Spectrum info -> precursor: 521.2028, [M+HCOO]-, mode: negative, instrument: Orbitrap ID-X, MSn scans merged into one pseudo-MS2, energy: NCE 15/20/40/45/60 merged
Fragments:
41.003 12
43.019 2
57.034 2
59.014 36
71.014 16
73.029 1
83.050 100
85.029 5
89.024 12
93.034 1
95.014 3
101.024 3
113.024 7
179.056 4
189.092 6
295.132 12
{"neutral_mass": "476.2046", "precursor_ion": "C26H33O11-", "fragments": "83.050 C5H7O-; 71.014 C3H3O2-; 59.014 C2H3O2-", "formula": "C25H32O9", "np_class": "Shikimates and Phenylpropanoids; Diarylheptanoids", "name": "1,7-bis(4-hydroxyphenyl)-5-[(2R,3R,4S,5S,6R)-3,4,5-trihydroxy-6-(hydroxymethyl)oxan-2-yl]oxyheptan-3-one", "smiles": "O=C(CCc1ccc(O)cc1)CC(CCc1ccc(O)cc1)OC1OC(CO)C(O)C(O)C1O"}
